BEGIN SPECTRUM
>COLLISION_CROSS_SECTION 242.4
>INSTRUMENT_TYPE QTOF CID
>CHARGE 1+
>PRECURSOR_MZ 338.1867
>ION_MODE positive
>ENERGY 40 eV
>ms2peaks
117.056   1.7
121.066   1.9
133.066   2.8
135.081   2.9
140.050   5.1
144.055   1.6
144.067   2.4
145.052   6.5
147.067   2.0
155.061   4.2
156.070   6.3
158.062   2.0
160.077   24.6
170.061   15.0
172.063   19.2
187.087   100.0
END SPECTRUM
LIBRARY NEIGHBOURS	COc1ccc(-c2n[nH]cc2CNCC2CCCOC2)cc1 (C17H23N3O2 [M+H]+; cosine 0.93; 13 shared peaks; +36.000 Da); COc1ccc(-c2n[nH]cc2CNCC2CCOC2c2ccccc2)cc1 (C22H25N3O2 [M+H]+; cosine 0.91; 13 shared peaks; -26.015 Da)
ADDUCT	[M+H]+
FORMULA	C20H23N3O2
SMILES	COc1ccc(CCNCc2c[nH]nc2-c2ccc(OC)cc2)cc1
